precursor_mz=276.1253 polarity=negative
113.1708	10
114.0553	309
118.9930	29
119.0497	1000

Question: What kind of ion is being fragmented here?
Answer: [M-H]-
Question: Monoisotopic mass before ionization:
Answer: 277.1314
Question: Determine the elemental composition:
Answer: C15H19NO4
Question: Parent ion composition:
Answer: C15H18NO4-
Question: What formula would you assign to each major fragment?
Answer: 119.0497 C8H7O-; 114.0553 C5H8NO2-
Question: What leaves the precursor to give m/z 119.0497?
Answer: C7H11NO3
Question: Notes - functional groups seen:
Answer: carboxylic acid; amide; methoxy; benzene ring; pyrrolidine
Question: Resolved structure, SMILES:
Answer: COc1cccc(C(C)C(=O)N2CCC(C(=O)O)C2)c1
Question: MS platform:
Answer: Bruker timsTOF Pro 2
Question: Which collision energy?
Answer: 60 eV
Question: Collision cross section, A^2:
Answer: 177.5
